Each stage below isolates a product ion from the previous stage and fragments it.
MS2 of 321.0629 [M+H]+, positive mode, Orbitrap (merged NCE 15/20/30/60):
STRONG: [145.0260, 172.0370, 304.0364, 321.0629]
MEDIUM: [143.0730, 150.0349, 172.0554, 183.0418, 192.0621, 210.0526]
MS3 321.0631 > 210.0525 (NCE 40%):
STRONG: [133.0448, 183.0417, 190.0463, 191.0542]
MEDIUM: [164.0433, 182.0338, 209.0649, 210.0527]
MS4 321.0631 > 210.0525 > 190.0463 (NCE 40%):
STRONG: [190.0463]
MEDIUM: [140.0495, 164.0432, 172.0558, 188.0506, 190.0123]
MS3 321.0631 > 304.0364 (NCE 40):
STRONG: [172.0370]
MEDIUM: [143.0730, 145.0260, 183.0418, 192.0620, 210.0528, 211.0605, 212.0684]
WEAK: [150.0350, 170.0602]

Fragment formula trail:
C11H12F3N4O2S+ -(H3N)-> C11H9F3N3O2S+
formula	C11H11F3N4O2S
smiles	NS(=O)(=O)CCc1cn(-c2ccccc2C(F)(F)F)nn1
